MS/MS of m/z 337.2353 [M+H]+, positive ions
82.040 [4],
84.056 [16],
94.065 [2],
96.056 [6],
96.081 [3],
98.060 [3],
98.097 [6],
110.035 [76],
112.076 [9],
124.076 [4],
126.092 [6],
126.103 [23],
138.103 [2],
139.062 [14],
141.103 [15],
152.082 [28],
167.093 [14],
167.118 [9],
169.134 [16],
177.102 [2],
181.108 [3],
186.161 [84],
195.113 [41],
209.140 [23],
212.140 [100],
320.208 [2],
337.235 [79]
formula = C16H28N6O2
precursor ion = C16H29N6O2+
fragments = 212.140 C10H18N3O2+; 186.161 C9H20N3O+; 110.035 C4H4N3O+
smiles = CC(C)n1nccc1NC(=O)NCCCN1CCC(C(N)=O)CC1
name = 1-[3-({[1-(propan-2-yl)-1H-pyrazol-5-yl]carbamoyl}amino)propyl]piperidine-4-carboxamide
instrument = Bruker timsTOF Pro 2
collision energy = stepped 20/40/60 eV
ccs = 186.1
